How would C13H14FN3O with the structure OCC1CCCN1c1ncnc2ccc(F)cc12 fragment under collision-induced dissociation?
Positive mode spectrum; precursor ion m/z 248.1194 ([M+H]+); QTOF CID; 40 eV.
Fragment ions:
m/z: 164.063 176.063 147.036 188.063 189.070 248.120 190.078 149.051 162.060 187.067 230.109
relative abundance: 999 453 362 352 263 255 132 118 75 65 62
ann: [C8H7FN3+] [C9H7FN3+] [C8H4FN2+] [C10H7FN3+] - [C13H15FN3O+] [C10H9FN3+] [C8H6FN2+] - [C11H8FN2+] [C13H13FN3+]
